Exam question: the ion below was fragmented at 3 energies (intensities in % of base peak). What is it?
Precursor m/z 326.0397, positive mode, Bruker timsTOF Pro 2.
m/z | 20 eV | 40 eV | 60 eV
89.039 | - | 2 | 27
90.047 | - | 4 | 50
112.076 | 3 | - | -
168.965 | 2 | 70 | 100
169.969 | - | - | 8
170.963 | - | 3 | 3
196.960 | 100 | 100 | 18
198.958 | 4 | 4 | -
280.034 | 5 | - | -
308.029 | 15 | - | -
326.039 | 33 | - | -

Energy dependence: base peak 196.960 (C8H6BrO+) at low CE -> 168.965 (C7H6Br+) at high CE.
Ion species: [M+H]+
Formula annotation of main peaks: 308.029 C14H15BrNO2+, 196.960 C8H6BrO+, 168.965 C7H6Br+, 90.047 C7H6+, 89.039 C7H5+
Based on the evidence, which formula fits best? C14H16BrNO3
Proposed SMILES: Cc1ccc(Br)cc1C(=O)N1CCCC(C(=O)O)C1
Putative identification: 1-(5-bromo-2-methylbenzoyl)piperidine-3-carboxylic acid
